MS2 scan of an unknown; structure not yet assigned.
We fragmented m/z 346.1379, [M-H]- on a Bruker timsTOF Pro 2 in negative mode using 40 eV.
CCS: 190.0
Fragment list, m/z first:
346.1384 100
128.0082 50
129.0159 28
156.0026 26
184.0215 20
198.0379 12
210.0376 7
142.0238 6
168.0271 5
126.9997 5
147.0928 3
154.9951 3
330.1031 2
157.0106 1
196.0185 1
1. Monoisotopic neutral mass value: 347.1445
2. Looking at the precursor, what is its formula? C18H18F2N3O2-
3. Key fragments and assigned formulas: 198.0379 C9H6F2NO2-; 184.0215 C8H4F2NO2-; 129.0159 C6H3F2O-
4. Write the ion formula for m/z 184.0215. C8H4F2NO2-
5. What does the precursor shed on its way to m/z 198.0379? C9H12N2
6. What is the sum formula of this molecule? C18H19F2N3O2
7. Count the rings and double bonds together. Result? 10
8. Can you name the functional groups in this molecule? amide, phenol, aniline nitrogen, benzene ring, pyridine, piperazine, aryl fluoride
9. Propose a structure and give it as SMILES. Cc1cccc(N2CCN(C(=O)c3cc(F)c(O)c(F)c3)C(C)C2)n1
